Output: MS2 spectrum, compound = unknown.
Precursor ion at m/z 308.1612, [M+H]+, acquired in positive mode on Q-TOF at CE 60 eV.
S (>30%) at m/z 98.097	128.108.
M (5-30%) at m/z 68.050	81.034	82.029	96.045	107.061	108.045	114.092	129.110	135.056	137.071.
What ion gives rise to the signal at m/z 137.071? C7H9N2O+
Formula: C15H21N3O4
2D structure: CC1(C)CN(C(=O)Cn2cnc3c(c2=O)COCC3)CCO1
Putative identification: 3-[2-(2,2-dimethylmorpholin-4-yl)-2-oxoethyl]-3H,4H,5H,7H,8H-pyrano[4,3-d]pyrimidin-4-one
